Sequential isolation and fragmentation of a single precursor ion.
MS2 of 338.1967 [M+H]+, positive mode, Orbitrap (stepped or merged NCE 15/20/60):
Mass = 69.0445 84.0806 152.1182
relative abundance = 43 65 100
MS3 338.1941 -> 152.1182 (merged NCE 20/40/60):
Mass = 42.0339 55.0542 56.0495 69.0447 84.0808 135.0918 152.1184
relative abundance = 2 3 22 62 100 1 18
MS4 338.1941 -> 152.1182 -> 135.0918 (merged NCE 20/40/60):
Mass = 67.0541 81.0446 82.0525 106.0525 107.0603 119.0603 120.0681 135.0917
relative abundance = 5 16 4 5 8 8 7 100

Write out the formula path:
C19H24N5O+ -(C11H10N2O)-> C8H14N3+ -(H3N)-> C8H11N2+
- Which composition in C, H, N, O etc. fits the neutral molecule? C19H23N5O
- Translate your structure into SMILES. O=C(NCCc1c[nH]c2ccccc12)N1CCCCC1c1ncc[nH]1
